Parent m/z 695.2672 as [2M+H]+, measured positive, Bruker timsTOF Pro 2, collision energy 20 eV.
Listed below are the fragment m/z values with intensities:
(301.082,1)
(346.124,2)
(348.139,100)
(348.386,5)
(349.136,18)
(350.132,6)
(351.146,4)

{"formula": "C17H21N3O3S"}
